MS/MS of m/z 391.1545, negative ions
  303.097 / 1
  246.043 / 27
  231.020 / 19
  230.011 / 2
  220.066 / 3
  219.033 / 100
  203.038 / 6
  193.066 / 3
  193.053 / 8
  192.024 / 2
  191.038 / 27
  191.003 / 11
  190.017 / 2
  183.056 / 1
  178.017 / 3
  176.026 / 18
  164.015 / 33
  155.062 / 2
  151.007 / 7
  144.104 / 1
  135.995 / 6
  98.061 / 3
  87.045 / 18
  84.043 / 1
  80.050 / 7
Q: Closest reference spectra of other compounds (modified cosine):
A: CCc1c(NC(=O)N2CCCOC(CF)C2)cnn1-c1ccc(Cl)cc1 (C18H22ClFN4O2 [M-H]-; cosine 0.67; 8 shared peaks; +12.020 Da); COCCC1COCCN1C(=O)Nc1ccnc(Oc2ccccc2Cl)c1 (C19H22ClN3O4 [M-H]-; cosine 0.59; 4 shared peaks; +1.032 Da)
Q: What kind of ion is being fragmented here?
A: [M-H]-
Q: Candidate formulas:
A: C19H25ClN4O3 (+0.7 ppm), C14H30F2N2O4S2 (+0.7 ppm), C13H26F2N2O9 (+2.9 ppm), C17H29F5S2 (-3.3 ppm), C24H25ClN2O (-9.6 ppm); 124 CHNOPSFCl formulas within 10 ppm
Q: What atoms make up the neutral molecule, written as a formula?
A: C19H25ClN4O3
Q: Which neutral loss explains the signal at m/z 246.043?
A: C7H15NO2
Q: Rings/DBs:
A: 9
Q: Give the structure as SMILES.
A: CCOCC1CN(C(=O)Nc2cnn(-c3ccc(Cl)cc3)c2CC)CCO1
Q: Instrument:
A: Bruker timsTOF Pro 2
Q: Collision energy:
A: 40 eV
Q: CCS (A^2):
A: 203.7
